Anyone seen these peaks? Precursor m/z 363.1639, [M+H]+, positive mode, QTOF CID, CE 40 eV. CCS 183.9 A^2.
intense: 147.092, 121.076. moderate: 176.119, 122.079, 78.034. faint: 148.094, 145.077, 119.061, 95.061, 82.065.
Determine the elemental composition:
C18H20F2N4O2
Which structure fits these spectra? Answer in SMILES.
c1cccc(OC(F)F)c1NC(=O)CN1CCN(c2ccccn2)CC1
Name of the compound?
N-[2-(difluoromethoxy)phenyl]-2-[4-(pyridin-2-yl)piperazin-1-yl]acetamide
